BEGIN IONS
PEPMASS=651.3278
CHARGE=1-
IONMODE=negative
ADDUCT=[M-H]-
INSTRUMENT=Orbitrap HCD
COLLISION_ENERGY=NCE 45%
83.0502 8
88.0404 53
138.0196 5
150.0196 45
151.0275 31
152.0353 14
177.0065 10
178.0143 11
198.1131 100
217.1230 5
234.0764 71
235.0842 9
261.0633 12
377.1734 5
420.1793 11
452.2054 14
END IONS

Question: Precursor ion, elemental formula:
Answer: C36H47N2O9-
Question: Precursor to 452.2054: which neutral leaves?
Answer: C10H17NO3
Question: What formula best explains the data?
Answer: C36H48N2O9
Question: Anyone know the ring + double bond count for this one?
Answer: 14
Question: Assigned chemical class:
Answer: Organic acids and derivatives / Carboxylic acids and derivatives
Question: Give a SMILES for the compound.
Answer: COC1C=CC=CC=CCC(OC(=O)C(C)NC(=O)C2CCCCC2)C(C)C(O)C(C)=CCCC2=C(O)C(=O)C=C(NC(=O)C1)C2=O
Question: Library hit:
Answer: Hydroxymycotrienin A
